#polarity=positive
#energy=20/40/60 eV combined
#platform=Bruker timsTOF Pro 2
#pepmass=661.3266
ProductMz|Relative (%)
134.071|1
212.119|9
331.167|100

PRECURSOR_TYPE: [2M+H]+. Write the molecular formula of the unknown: C19H18N6. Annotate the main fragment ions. 331.167 C19H19N6+, 212.119 C13H14N3+. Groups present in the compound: nitrile, benzene ring, pyridine. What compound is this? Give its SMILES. N#Cc1cccnc1NC1CCc2nnc(Cc3ccccc3)n2C1.
